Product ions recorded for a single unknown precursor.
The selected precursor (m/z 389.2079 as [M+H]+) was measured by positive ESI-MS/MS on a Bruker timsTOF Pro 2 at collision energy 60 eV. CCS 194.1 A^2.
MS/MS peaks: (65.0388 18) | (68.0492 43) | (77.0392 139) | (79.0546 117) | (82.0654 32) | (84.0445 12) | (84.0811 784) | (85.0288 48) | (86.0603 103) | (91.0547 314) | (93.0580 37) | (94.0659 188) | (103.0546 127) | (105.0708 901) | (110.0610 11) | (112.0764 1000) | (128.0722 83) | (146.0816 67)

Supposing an [M+H]+ ion, M works out to 389.2079 - 1.0073 = 388.2006 Da.
Tolerance 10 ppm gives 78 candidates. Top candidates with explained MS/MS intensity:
C14H28N8O3S +0.3 ppm, 100%
C18H29FN2O6 -0.9 ppm, 100%
C21H28N2O5 +2.1 ppm, 100%
Tie-break: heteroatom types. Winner C21H28N2O5 (+2.1 ppm, RDBE 9); runner-up C14H28N8O3S needs more element kinds.
Fragment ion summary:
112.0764 C6H10NO+, loss of C15H19NO4
105.0708 C8H9+, loss of C13H20N2O5
94.0659 C6H8N+, loss of C15H21NO5
91.0547 C7H7+, loss of C14H22N2O5; benzyl/tropylium
84.0811 C5H10N+, loss of C16H19NO5; tetrahydropyridinium (piperidine type)
Answer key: 2-{4-[1-(3-phenylpropanoyl)piperidine-4-carbonyl]morpholin-2-yl}acetic acid (C21H28N2O5); SMILES c1(CCC(=O)N2CCC(C(=O)N3CCOC(CC(=O)O)C3)CC2)ccccc1
A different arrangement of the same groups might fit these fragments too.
